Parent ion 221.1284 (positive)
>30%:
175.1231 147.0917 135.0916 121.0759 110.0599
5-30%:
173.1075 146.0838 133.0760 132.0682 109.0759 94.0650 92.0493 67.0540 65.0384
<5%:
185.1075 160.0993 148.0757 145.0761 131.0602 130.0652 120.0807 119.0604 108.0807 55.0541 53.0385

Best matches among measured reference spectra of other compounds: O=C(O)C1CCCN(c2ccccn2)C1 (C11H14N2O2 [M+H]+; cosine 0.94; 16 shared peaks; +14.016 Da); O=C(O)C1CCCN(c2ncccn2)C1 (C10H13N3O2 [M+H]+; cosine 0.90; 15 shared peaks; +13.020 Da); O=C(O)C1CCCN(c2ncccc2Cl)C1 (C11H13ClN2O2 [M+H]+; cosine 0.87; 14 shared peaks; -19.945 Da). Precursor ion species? [M+H]+. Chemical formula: C12H16N2O2. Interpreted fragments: 147.0917 C9H11N2+, 135.0916 C8H11N2+, 110.0599 C6H8NO+. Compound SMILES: Cc1ccc(N2CCCC(C(=O)O)C2)nc1. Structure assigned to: 1-(5-METHYLPYRIDIN-2-YL)PIPERIDINE-3-CARBOXYLIC ACID. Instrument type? Orbitrap ID-X. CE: NCE 60.
